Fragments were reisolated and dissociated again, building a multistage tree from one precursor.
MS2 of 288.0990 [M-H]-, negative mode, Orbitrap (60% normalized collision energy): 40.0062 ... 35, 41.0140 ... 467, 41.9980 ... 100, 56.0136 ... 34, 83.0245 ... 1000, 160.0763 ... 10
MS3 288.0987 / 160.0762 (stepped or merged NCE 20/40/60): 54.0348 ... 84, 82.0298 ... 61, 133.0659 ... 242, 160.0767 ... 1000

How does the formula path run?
C14H14N3O4-, minus C4H4N2O3 gives C10H10NO-
{"formula": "C14H15N3O4", "smiles": "CCC(NC(=O)c1cccc(C(=O)O)c1)c1noc(C)n1", "name": "3-{[1-(5-methyl-1,2,4-oxadiazol-3-yl)propyl]carbamoyl}benzoic acid"}
